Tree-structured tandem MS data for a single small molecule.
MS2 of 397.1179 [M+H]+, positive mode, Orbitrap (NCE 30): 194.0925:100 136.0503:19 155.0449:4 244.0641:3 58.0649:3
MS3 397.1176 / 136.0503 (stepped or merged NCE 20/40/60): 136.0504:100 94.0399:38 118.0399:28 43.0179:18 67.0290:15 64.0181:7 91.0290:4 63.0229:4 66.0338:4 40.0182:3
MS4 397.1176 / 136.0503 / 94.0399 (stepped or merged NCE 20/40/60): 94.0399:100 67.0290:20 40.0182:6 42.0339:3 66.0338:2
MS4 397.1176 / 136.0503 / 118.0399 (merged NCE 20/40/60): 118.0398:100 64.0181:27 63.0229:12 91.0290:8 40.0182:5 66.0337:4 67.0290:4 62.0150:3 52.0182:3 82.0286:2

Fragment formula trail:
C19H18ClN6O2+, minus C13H12ClN3O gives C6H6N3O+, minus C2H2O gives C4H4N3+
C19H18ClN6O2+, minus C13H12ClN3O gives C6H6N3O+, minus H2O gives C6H4N3+
What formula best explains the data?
C19H17ClN6O2
Output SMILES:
CC(=O)c1cc(C(=O)NC(C)Cn2ccc(-c3ccc(C#N)c(Cl)c3)n2)[nH]n1
